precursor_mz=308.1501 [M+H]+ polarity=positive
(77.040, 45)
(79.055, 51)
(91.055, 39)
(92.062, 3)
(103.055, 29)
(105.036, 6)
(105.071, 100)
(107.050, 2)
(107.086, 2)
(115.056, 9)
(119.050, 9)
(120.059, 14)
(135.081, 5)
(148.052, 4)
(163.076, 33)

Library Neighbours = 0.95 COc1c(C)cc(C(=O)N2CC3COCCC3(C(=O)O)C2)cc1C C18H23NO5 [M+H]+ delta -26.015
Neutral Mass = 307.1420
Candidate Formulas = C9H18F5N5O (-1.1 ppm), C16H21NO5 (+2.8 ppm), C11H22ClF4N3 (-3.3 ppm), C17H22FNOS (+7.2 ppm); 23 CHNOPSFCl formulas within 10 ppm
Formula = C16H21NO5
Fragments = 105.071 C8H9+, 91.055 C7H7+, 77.040 C6H5+
Diagnostic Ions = 105.036 = benzoyl, 77.040 = phenyl
Smiles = COc1c(C)cc(C(=O)N2CCOCC2CC(=O)O)cc1C
Instrument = Bruker timsTOF Pro 2
Collision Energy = 60 eV
Ccs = 237.1
